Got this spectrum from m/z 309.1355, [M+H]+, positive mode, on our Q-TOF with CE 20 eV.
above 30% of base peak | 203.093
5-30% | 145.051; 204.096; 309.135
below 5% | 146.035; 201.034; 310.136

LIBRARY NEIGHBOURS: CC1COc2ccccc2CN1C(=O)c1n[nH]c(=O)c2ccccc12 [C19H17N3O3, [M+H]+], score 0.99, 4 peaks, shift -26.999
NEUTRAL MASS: 308.1273
CANDIDATE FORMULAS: C17H16N4O2 (+2.9 ppm), C11H18F2N4O4 (-4.5 ppm), C9H20N6O4S (+5.0 ppm); 35 CHNOPSFCl formulas within 10 ppm
FORMULA: C17H16N4O2
PRECURSOR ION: C17H17N4O2+
FRAGMENTS: 203.093 C10H11N4O+, 146.035 C7H4N3O+, 145.051 C7H5N4+
SMILES: c1ccc2c(c1)CN(C(=O)c1ccc3nc[nH]c3n1)C(C)CO2
